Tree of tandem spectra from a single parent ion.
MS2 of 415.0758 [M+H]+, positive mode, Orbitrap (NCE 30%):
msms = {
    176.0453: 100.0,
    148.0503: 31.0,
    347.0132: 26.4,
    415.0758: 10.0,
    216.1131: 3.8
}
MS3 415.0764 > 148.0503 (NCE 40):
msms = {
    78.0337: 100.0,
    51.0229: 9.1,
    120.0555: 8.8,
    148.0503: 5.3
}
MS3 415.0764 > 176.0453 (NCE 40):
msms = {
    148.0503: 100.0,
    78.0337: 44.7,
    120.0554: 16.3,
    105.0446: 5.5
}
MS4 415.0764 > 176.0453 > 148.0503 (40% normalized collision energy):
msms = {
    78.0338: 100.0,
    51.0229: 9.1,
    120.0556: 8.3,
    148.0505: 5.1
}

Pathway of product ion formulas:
C19H20BrN4O2+ -(C12H14BrNO)-> C7H6N3O+
C19H20BrN4O2+ -(C11H14BrN)-> C8H6N3O2+ -(CO)-> C7H6N3O+
Composition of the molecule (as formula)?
C19H19BrN4O2
Tentative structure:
O=C(Cn1c(=O)n(C2CCCC2)c2ncccc21)Nc1ccc(Br)cc1
Annotated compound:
N-(4-BROMOPHENYL)-2-{3-CYCLOPENTYL-2-OXO-1H,2H,3H-IMIDAZO[4,5-B]PYRIDIN-1-YL}ACETAMIDE
